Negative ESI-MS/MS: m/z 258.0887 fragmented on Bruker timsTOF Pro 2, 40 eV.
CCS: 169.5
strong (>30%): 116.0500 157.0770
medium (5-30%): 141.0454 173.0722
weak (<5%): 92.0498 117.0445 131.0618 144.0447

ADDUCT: [M-H]-
CANDIDATE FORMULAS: C13H13N3O3 (+1.1 ppm), C11H18NO4P (-5.3 ppm), C11H10FN7 (-8.5 ppm), C6H18FN5OS2 (+8.9 ppm), C7H18ClN3O5 (+9.6 ppm); 21 CHNOPSFCl formulas within 10 ppm
FORMULA: C13H13N3O3
SMILES: Cc1nn(-c2ccccc2)cc1C(=O)NCC(=O)O
NAME: 2-[(3-methyl-1-phenyl-1H-pyrazol-4-yl)formamido]acetic acid
